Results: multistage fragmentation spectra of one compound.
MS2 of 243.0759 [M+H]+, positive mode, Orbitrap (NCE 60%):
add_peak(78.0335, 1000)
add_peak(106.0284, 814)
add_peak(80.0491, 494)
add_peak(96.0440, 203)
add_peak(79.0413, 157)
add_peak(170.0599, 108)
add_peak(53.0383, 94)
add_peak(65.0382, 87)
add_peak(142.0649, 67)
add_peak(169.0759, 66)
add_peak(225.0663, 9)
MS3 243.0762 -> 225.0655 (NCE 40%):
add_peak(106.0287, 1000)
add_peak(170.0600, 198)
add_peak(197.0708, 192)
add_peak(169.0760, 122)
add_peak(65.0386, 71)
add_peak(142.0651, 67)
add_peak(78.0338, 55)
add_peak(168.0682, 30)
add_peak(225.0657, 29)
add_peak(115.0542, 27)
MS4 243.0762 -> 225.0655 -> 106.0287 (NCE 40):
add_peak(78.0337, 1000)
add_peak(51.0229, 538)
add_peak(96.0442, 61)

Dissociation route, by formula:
C13H11N2O3+ -(H2O)-> C13H9N2O2+ -(C7H5NO)-> C6H4NO+
{"formula": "C13H10N2O3", "smiles": "O=C(O)c1cccc(NC(=O)c2cccnc2)c1"}
